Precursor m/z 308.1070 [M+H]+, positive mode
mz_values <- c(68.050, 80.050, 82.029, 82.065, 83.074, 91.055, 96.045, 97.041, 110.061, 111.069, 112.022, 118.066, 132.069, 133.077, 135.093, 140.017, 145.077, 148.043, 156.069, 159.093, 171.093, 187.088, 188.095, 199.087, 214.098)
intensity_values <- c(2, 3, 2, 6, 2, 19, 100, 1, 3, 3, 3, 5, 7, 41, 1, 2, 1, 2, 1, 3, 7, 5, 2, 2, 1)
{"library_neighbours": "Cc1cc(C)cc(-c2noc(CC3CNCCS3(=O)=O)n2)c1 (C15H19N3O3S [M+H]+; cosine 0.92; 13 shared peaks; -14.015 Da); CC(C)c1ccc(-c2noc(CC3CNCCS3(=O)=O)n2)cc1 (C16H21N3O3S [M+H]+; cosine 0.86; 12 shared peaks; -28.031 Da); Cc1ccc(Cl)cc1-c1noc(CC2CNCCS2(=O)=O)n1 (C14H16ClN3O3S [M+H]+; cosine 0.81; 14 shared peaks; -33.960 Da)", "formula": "C14H17N3O3S", "fragments": "171.093 C11H11N2+, 133.077 C8H9N2+, 132.069 C8H8N2+, 91.055 C7H7+, 82.065 C5H8N+", "groups": "sulfone, secondary amine, benzene ring", "name": "2-{[3-(3-methylphenyl)-1,2,4-oxadiazol-5-yl]methyl}-1lambda6-thiomorpholine-1,1-dione", "smiles": "Cc1cccc(-c2noc(CC3CNCCS3(=O)=O)n2)c1", "instrument": "Bruker timsTOF Pro 2", "collision_energy": "40 eV", "ccs": "170.0"}
